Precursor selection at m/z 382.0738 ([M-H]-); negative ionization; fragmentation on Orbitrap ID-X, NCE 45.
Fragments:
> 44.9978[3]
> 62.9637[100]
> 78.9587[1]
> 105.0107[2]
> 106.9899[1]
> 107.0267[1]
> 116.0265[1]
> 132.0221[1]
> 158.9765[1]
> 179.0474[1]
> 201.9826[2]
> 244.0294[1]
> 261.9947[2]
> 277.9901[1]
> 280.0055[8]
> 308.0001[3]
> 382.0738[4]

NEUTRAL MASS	383.0820
PRECURSOR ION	C15H23Cl2NO4P-
FORMULA	C15H24Cl2NO4P
RDBE	4
SMILES	C(C)OC(OCC)P(=O)(O)CCCNCc1ccc(Cl)c(Cl)c1
